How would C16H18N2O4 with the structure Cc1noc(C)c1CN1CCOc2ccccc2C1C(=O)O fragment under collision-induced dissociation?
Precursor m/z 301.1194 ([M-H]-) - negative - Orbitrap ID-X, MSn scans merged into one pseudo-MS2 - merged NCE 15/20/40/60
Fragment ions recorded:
40.019; 28
41.003; 9
69.034; 100
93.034; 10
110.061; 20
119.050; 14
146.061; 41
257.129; 9
